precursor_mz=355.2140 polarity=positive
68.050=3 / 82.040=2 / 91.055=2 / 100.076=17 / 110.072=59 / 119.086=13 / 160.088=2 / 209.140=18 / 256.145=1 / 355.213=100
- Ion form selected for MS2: [M+H]+
- Neutral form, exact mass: 354.2056
- Molecular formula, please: C20H26N4O2
- Formula, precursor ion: C20H27N4O2+
- Annotation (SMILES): c1(CC(=O)N2CC(OC)CC2c2nnc3n2CCC3)cc(C)ccc1C
- MS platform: Bruker timsTOF Pro 2
- CE: stepped 20/40/60 eV
- Collision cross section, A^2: 185.9
